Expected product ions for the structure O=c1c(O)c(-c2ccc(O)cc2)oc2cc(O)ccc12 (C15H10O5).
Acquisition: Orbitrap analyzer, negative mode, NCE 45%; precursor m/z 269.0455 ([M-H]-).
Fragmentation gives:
#peak_mz	Abund
91.018	10
93.034	28
121.029	9
135.008	9
169.065	11
195.045	8
196.052	10
213.055	17
223.039	11
224.047	22
239.034	10
269.045	100
